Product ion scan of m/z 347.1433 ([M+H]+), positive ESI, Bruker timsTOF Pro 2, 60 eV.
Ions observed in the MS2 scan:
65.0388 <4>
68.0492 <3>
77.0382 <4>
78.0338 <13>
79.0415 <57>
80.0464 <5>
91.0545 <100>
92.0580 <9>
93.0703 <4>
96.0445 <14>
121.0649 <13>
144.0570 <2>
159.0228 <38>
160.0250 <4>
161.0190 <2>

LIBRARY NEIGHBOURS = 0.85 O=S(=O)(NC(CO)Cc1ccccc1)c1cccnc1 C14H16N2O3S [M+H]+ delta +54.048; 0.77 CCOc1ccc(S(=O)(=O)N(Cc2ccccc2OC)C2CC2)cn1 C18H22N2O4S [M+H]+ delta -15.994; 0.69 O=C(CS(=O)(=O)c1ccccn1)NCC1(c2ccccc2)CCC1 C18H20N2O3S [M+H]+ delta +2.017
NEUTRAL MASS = 346.1351
CANDIDATE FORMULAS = C12H28Cl2N4OS (-0.2 ppm), C26H18O (+0.7 ppm), C18H22N2O3S (+2.6 ppm), C17H21F3O4 (-9.2 ppm), C15H24ClFN4S (-9.8 ppm); 79 CHNOPSFCl formulas within 10 ppm
FORMULA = C18H22N2O3S
DIAGNOSTIC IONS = 77.0382 = phenyl
SMILES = c1cncc(S(=O)(=O)NCC2(c3ccccc3OC)CCCC2)c1
